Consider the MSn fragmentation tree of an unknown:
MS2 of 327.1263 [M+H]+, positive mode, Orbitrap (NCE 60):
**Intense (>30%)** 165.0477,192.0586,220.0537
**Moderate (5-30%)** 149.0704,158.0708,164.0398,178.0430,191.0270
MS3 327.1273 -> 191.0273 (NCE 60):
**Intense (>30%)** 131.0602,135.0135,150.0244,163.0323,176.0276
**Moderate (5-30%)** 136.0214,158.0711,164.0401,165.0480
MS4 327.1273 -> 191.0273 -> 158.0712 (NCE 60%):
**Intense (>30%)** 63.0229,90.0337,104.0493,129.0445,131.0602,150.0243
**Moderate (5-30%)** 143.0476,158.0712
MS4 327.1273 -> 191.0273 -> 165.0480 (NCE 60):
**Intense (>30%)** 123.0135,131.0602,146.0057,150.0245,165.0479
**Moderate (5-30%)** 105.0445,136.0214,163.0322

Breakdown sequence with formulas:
C17H19N4OS+ -(C8H12N2)-> C9H7N2OS+
1. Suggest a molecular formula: C17H18N4OS
2. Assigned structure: CN(C)c1ccnc2sc(C(=O)NCc3ccccc3)c(N)c12
3. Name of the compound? 3-amino-N-benzyl-4-(dimethylamino)thieno[2,3-b]pyridine-2-carboxamide
